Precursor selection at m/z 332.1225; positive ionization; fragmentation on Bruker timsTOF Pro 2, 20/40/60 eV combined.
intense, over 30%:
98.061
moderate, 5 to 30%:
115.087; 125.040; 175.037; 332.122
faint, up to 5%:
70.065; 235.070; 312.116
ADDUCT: [M+H]+
FORMULA: C14H16F3N3O3
SMILES: CN1CC(NC(=O)NCc2ccc(OC(F)F)c(F)c2)CC1=O
